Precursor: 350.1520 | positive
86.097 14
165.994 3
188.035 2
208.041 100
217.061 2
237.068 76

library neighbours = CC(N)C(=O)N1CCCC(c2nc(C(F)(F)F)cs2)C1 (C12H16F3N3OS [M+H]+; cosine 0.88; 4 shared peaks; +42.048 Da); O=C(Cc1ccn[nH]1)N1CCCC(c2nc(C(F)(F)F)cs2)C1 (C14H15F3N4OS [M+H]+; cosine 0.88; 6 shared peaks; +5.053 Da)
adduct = [M+H]+
candidate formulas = C9H22ClF2N7O3 (+1.9 ppm), C15H22F3N3OS (+3.3 ppm), C11H25ClFN3O6 (+9.0 ppm); 63 CHNOPSFCl formulas within 10 ppm
formula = C15H22F3N3OS
precursor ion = C15H23F3N3OS+
fragments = 237.068 C9H12F3N2S+; 208.041 C8H9F3NS+; 86.097 C5H12N+
groups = amide, primary amine, piperidine, thiazole, trifluoromethyl
smiles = CC(C)CC(N)C(=O)N1CCCC(c2nc(C(F)(F)F)cs2)C1
instrument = Bruker timsTOF Pro 2
collision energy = 40 eV
ccs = 172.3
